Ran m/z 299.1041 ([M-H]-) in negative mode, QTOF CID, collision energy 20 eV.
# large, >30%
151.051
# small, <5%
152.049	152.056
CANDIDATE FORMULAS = C16H16N2O4 (+1.2 ppm), C13H17FN2O5 (-2.6 ppm), C9H13F5N6 (-2.7 ppm); 42 CHNOPSFCl formulas within 10 ppm
FORMULA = C16H16N2O4
SMILES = Cn1cc(C(=O)NCC(C(=O)O)c2ccccc2)ccc1=O
